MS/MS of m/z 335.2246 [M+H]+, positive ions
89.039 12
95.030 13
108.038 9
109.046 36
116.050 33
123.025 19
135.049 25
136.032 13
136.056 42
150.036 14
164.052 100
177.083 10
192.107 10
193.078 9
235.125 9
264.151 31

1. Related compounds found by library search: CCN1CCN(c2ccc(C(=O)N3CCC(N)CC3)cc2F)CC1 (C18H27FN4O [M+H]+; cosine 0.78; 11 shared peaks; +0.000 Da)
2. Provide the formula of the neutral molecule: C18H27FN4O
3. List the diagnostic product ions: 109.046 = fluorobenzyl
4. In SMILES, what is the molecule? CCN1CCN(c2ccc(C(=O)N3CCC(CN)C3)cc2F)CC1
5. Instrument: Bruker timsTOF Pro 2
6. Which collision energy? 60 eV
7. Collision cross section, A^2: 194.9
